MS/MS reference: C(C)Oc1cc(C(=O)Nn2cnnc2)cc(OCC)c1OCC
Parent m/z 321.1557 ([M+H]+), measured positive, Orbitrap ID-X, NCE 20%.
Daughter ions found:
70.0400 (100), 111.0305 (12), 196.0974 (6), 252.1242 (20), 321.1574 (25)
